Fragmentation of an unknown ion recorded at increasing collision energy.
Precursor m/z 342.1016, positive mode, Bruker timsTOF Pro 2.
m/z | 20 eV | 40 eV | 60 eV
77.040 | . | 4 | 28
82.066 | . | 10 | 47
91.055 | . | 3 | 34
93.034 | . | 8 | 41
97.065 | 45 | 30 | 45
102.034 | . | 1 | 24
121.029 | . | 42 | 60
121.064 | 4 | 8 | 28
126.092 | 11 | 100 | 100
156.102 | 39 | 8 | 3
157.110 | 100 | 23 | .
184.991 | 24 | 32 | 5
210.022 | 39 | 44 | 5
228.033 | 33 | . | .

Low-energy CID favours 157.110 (C8H15NO2+), whereas high-energy CID favours 126.092 (C7H12NO+).
{"adduct": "[M+H]+", "fragments": "228.033 C9H10NO4S+, 210.022 C9H8NO3S+, 184.991 C7H5O4S+, 157.110 C8H15NO2+, 156.102 C8H14NO2+, 126.092 C7H12NO+, 121.064 C8H9O+, 121.029 C7H5O2+", "formula": "C15H19NO6S", "smiles": "OC(=O)c1ccccc1S(=O)(=O)N1CCOC2(CCOCC2)C1", "name": "2-{1,9-dioxa-4-azaspiro[5.5]undecane-4-sulfonyl}benzoic acid"}
